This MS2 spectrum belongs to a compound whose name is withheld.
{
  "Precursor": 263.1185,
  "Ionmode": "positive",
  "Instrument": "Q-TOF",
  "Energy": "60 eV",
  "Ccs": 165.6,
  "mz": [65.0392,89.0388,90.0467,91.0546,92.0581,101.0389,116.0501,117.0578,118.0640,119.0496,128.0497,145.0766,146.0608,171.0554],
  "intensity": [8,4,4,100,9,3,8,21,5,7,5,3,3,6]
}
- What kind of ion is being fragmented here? [M+H]+
- Elemental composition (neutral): C17H14N2O
- Predicted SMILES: Cc1cccc(C(=O)Nc2cnc3ccccc3c2)c1
